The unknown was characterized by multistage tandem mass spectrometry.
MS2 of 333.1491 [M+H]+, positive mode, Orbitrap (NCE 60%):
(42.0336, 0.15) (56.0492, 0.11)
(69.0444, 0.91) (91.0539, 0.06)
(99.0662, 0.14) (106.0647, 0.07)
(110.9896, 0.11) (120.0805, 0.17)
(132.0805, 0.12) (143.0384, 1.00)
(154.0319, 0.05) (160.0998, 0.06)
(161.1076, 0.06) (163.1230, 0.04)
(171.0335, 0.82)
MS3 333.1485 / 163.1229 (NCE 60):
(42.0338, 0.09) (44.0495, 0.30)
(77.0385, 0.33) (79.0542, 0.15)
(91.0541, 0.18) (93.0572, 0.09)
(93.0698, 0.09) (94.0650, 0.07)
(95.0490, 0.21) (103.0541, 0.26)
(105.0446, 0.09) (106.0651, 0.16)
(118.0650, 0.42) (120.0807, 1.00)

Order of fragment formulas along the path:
C15H21N6OS+, minus C5H6N4OS gives C10H15N2+
Formula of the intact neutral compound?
C15H20N6OS
Assigned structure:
Cc1nnc(SCC(=O)N2CCN(c3ccccc3)CC2)n1N
